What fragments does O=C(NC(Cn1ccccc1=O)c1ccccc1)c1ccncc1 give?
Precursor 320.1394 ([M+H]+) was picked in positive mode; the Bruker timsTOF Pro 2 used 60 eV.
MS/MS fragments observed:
198.091   8.3%;
181.079   5.5%;
180.081   5.1%;
170.097   9.0%;
169.089   6.3%;
168.081   5.9%;
152.063   5.7%;
106.029   21.3%;
104.051   27.2%;
103.055   65.9%;
96.045   58.2%;
94.066   40.0%;
93.058   6.7%;
79.042   47.9%;
78.034   100.0%;
77.039   44.9%
Collision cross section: 180.6
